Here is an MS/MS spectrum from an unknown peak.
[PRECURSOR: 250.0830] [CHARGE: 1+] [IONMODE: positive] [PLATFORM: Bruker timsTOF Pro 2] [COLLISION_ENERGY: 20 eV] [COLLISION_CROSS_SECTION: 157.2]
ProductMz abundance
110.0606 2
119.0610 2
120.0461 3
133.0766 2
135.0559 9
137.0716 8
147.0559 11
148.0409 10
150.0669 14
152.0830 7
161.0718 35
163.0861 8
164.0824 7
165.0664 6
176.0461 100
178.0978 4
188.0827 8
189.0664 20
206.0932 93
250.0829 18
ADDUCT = [M+H]+
FORMULA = C11H11N3O4
GROUPS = carboxylic acid, amide, pyridine
SMILES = Cc1noc2ncc(NC(=O)C(C)C(=O)O)cc12
NAME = 2-methyl-2-({3-methyl-[1,2]oxazolo[5,4-b]pyridin-5-yl}carbamoyl)acetic acid
